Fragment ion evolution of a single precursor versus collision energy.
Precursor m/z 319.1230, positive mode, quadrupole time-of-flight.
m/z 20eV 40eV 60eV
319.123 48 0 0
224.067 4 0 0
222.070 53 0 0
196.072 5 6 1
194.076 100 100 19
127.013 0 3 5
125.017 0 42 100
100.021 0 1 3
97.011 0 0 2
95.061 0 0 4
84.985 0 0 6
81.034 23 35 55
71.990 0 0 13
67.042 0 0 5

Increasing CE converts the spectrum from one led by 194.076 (C9H12N3S+) to one led by 125.017 (C5H5N2S+).
1. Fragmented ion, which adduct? [M+H]+
2. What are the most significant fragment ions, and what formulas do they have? 222.070 C10H12N3OS+; 194.076 C9H12N3S+; 125.017 C5H5N2S+; 81.034 C5H5O+
3. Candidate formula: C15H18N4O2S
4. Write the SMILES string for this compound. O=C(NCc1ccco1)C1CCCN1c1nnc(C2CC2)s1
